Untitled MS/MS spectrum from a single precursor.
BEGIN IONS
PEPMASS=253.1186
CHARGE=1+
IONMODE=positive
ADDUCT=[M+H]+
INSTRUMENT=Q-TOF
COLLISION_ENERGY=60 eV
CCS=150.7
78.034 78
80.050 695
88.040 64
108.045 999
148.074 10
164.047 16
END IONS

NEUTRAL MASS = 252.1110
PRECURSOR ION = C12H17N2O4+
FRAGMENTS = 108.045 C6H6NO+; 88.040 C3H6NO2+; 80.050 C5H6N+; 78.034 C5H4N+
FORMULA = C12H16N2O4
RDBE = 6
GROUPS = carboxylic acid, amide, morpholine
SMILES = Cn1cccc1C(=O)N1CCOC(CC(=O)O)C1
